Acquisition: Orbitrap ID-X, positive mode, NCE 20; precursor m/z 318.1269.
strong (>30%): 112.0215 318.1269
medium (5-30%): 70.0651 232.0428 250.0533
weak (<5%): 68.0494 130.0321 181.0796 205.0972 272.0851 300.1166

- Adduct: [M+H]+
- Neutral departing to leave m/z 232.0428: C4H10N2
- Molecular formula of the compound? C16H19N3O2S
- List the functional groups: amide, secondary amine, benzene ring, pyrrolidine, thiazole
- Structure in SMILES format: O(Cc1csc(C)n1)c1cccc(C(=O)NC2CCNC2)c1
